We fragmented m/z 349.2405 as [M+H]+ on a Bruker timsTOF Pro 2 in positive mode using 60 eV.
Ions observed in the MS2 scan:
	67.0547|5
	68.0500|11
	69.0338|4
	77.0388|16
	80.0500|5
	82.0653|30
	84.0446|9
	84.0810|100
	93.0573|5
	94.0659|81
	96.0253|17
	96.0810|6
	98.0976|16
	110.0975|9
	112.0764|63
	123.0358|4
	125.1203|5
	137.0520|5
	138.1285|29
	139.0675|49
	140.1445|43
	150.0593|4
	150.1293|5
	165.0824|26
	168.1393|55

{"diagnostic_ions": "84.0810 = tetrahydropyridinium (piperidine type)", "formula": "C19H29FN4O", "groups": "amide, tertiary amine, pyridine, piperidine, piperazine, aryl fluoride", "smiles": "O=C(C1CCN(CC(C)C)CC1)N1CCN(c2ccc(F)cn2)CC1", "name": "1-(5-fluoropyridin-2-yl)-4-[1-(2-methylpropyl)piperidine-4-carbonyl]piperazine"}
